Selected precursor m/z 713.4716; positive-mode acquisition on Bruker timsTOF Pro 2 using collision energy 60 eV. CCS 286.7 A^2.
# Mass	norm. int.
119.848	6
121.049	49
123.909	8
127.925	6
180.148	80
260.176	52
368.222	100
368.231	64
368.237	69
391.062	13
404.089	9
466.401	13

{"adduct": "[2M+Na]+", "neutral_mass": "345.2416", "formula": "C20H31N3O2", "fragments": "368.231 C20H31N3NaO2+; 260.176 C15H22N3O+; 180.148 C8H19N3Na+", "smiles": "CCC(Oc1ccccc1C)C(=O)N1CC(N2CCN(CC)CC2)C1"}
